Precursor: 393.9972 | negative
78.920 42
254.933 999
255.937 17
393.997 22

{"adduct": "[M-H]-", "formula": "C16H15BrClN3O2", "fragments": "254.933 C9H5BrClN2-, 78.920 Br-", "rdbe": "10", "smiles": "O=C1CCC(CC(=O)Nc2ccc3c(Cl)ccc(Br)c3n2)CN1", "instrument": "Bruker timsTOF Pro 2", "collision_energy": "40 eV", "ccs": "183.6"}
